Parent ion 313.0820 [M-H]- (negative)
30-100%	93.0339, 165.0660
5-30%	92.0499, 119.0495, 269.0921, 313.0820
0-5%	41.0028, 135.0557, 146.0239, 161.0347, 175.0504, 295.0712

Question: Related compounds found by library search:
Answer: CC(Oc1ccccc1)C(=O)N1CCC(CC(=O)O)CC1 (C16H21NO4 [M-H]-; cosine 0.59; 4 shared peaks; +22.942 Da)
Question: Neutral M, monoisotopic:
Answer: 314.0903
Question: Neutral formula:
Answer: C16H14N2O5
Question: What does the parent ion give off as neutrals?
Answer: CO2 (carbon dioxide) to 269.0921
Question: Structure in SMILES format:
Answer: O=C(COc1ccccc1)NNC(=O)c1ccccc1C(=O)O
Question: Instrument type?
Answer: Orbitrap ID-X
Question: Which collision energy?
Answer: merged NCE 20/30/60
